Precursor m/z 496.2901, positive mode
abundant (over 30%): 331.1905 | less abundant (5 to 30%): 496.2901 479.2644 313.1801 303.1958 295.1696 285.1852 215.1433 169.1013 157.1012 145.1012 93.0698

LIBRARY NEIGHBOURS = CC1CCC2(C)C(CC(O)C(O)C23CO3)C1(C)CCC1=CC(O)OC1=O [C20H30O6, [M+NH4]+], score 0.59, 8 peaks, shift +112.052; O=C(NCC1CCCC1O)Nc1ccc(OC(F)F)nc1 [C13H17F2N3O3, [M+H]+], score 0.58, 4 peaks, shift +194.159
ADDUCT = [M+NH4]+
FORMULA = C26H38O8
FRAGMENTS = 479.2644 C26H39O8+, 331.1905 C20H27O4+, 313.1801 C20H25O3+, 303.1958 C19H27O3+, 285.1852 C19H25O2+, 215.1433 C15H19O+, 145.1012 C11H13+, 93.0698 C7H9+
SMILES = O1CC12CCCC1C3(C)CCC4(COC(=O)C4)OC3(C)C(OC(=O)C(C)C)C(OC(C)=O)C12C
INSTRUMENT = Orbitrap ID-X, MSn scans merged into one pseudo-MS2
COLLISION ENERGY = stepped or merged NCE 20/30/40/60
